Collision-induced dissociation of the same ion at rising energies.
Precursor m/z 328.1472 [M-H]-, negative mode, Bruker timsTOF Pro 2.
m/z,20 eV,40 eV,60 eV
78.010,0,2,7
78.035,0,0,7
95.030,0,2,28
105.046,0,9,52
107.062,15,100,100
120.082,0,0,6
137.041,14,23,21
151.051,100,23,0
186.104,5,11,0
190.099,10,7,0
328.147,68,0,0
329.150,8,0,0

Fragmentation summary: 186.104 C11H12N3-; 151.051 C7H7N2O2-; 137.041 C8H6FO-; 105.046 C6H5N2-; 95.030 C6H4F-. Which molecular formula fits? C18H20FN3O2. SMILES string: CC1CN(C(=O)c2n[nH]c3c2CCC3)CC(c2ccc(F)cc2)O1.
